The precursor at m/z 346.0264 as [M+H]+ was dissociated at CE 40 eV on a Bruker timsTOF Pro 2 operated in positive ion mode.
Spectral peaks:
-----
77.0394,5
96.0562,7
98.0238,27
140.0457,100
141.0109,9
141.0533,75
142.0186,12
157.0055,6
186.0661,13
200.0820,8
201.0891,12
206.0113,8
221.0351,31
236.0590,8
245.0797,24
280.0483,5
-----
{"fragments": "141.0109 C7H6ClO+; 140.0457 C5H6N3O2+; 96.0562 C4H6N3+; 77.0394 C6H5+", "diagnostic_ions": "77.0394 = phenyl", "formula": "C12H12ClN3O5S", "rdbe": "8", "smiles": "COc1ccc(S(=O)(=O)Nc2cc(C(=O)O)n(C)n2)cc1Cl", "name": "3-(3-chloro-4-methoxybenzenesulfonamido)-1-methyl-1H-pyrazole-5-carboxylic acid"}
